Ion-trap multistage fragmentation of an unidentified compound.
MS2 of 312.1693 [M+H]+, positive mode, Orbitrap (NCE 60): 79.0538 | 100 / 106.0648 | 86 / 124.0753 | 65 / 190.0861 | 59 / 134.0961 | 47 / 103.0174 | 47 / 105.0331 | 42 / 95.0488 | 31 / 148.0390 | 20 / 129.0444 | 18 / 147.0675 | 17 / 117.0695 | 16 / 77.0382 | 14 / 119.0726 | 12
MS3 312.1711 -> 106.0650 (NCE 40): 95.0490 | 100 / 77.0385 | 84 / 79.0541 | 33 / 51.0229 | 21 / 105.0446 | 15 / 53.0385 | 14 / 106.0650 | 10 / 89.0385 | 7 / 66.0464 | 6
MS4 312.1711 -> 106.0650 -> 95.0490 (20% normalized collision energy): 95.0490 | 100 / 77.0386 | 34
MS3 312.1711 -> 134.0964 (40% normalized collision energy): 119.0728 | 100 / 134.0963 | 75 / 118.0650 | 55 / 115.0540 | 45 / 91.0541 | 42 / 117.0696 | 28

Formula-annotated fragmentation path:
C18H22N3O2+ -(C11H14N2O2)-> C7H8N+
C18H22N3O2+ -(C9H10N2O2)-> C9H12N+
{"formula": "C18H21N3O2", "smiles": "c1(C(=O)Nc2cc(C)cc(C)n2)ccc(C(=O)NC(C)C)cc1"}
